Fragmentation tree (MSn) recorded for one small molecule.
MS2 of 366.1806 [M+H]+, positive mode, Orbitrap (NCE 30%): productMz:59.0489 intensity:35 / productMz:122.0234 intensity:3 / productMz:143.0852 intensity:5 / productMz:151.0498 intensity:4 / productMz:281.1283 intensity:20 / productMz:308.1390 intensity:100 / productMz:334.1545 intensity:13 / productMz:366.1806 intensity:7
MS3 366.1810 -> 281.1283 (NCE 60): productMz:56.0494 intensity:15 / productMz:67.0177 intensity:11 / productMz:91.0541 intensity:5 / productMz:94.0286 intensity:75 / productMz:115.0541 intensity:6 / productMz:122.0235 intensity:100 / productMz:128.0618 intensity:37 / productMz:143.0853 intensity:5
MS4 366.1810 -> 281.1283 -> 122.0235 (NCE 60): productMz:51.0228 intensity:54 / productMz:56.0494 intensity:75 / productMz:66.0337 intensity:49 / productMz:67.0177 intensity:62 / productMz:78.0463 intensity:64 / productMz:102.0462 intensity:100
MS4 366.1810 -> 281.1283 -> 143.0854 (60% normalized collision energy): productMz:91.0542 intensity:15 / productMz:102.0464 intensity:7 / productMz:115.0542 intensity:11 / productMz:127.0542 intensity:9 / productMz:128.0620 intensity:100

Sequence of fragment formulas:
C21H24N3O3+ -(C4H7NO)-> C17H17N2O2+ -(C11H13N)-> C6H4NO2+
C21H24N3O3+ -(C4H7NO)-> C17H17N2O2+ -(C6H6N2O2)-> C11H11+
Q: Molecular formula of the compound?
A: C21H23N3O3
Q: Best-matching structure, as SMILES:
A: COCCOc1cc(C(=O)N2CCC(C#N)(c3ccccc3)CC2)ccn1
